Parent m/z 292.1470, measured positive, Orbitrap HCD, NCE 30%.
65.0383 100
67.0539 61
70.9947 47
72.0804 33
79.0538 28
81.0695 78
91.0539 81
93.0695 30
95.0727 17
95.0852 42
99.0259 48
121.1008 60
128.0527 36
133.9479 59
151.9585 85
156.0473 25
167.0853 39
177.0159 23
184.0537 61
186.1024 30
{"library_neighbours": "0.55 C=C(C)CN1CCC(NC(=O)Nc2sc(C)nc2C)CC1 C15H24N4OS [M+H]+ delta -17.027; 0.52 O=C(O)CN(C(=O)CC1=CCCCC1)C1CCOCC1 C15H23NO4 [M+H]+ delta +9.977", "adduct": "[M+H]+", "formula": "C15H21N3OS", "rdbe": "7", "groups": "amide", "smiles": "O=C(c1csnn1)N(CCC1CC2CCC1C2)C1CC1"}
